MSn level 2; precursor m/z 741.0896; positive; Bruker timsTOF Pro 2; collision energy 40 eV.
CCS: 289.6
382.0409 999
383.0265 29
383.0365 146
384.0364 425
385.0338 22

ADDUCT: [2M+Na]+
FORMULA: C17H14ClN3O2S
